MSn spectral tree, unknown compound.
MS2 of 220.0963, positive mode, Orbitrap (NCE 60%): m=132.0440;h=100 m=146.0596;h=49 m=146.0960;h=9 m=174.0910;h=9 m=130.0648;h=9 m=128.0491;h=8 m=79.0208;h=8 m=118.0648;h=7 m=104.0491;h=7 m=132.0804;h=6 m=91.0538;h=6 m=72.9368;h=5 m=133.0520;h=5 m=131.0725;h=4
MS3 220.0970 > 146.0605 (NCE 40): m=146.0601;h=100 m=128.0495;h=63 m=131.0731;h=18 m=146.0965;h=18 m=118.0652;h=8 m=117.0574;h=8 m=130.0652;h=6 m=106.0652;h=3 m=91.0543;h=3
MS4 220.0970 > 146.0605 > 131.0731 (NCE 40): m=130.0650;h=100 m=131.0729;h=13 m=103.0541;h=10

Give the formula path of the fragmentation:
C12H14NO3+ -(C3H6O2)-> C9H8NO+
How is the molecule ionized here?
[M+H]+
Empirical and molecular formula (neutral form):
C12H13NO3
What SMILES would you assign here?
O=C(O)CCC1Cc2ccccc2NC1=O
